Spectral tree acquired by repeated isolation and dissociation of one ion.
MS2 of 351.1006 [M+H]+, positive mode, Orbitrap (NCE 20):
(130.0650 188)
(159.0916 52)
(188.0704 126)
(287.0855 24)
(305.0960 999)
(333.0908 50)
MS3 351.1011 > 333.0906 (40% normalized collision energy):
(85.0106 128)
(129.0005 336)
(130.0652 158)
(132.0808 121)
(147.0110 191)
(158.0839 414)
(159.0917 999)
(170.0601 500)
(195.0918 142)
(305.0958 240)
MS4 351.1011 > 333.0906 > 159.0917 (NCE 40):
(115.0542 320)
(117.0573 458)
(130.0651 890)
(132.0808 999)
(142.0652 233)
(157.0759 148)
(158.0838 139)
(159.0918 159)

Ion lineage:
C16H19N2O5S+ -(H2O)-> C16H17N2O4S+ -(C6H6O4S)-> C10H11N2+
Which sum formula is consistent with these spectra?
C16H18N2O5S
Propose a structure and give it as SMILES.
O=C(NC(Cc1c[nH]c2ccccc12)C(=O)O)C1CCS(=O)(=O)C1
